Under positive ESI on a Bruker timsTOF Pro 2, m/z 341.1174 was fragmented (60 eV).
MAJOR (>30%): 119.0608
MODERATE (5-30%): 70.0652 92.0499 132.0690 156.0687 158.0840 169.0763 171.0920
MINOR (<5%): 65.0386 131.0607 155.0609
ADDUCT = [M+H]+
NEUTRAL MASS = 340.1091
PRECURSOR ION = C18H18ClN4O+
FRAGMENTS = 171.0920 C11H11N2+; 169.0763 C11H9N2+; 158.0840 C10H10N2+; 156.0687 C10H8N2+; 132.0690 C8H8N2+; 119.0608 C7H7N2+; 92.0499 C6H6N+; 70.0652 C4H8N+
DIAGNOSTIC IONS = 70.0652 = pyrrolinium (proline/pyrrolidine immonium)
FORMULA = C18H17ClN4O
RDBE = 12
SMILES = O=C(Nc1cccc(Cl)c1)N1CCCC1c1nc2ccccc2[nH]1
